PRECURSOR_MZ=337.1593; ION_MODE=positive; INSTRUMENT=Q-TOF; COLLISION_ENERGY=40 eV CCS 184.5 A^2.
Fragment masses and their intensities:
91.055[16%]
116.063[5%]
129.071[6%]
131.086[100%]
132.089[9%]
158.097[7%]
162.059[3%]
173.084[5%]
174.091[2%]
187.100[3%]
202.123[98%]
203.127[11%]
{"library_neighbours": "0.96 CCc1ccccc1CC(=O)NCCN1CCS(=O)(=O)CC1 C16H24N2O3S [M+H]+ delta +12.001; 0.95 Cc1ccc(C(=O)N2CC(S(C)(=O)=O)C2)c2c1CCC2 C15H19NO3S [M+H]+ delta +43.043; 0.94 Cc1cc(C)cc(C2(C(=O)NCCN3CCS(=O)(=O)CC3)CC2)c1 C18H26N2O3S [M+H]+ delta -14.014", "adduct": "[M+H]+", "formula": "C17H24N2O3S", "smiles": "Cc1ccccc1C1(C(=O)NCCN2CCS(=O)(=O)CC2)CC1"}
